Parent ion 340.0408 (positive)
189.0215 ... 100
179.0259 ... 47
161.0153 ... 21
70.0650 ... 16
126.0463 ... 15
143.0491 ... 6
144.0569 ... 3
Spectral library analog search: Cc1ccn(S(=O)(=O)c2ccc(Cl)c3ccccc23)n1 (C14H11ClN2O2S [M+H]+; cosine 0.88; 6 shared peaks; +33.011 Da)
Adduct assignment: [M+H]+
Which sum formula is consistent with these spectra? C15H14ClNO4S
Precursor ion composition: C15H15ClNO4S+
Assign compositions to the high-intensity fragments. 161.0153 C10H6Cl+, 126.0463 C10H6+, 70.0650 C4H8N+
So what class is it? Naphthalene sulfonic acids and derivatives
Functional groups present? carboxylic acid, sulfonamide, benzene ring, pyrrolidine, aryl chloride
Propose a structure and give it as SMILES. c1cc(S(=O)(=O)N2CCCC2C(=O)O)c2c(Cl)cccc2c1
Instrument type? Orbitrap ID-X
Collision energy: NCE 60%
